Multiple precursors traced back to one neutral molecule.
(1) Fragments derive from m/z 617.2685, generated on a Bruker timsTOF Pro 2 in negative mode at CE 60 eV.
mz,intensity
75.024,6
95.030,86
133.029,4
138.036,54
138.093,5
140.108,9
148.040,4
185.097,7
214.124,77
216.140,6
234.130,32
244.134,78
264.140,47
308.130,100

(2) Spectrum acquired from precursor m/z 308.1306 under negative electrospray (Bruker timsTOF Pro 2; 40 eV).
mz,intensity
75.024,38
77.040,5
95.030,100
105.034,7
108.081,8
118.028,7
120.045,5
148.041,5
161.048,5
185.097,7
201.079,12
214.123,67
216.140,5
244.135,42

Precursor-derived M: 309.1379 from 617.2685 as [2M-H]-, 309.1379 from 308.1306 as [M-H]-.
Assigned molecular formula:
C16H20FNO4
For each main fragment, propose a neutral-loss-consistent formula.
from the [M-H]- precursor, 244.135 C15H18NO2-; 214.123 C14H16NO-; 201.079 C12H11NO2-; 95.030 C6H4F-; 75.024 C6H3-
Structure, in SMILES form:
CCCC1(CO)CCN(C(=O)c2ccc(C(=O)O)cc2F)C1
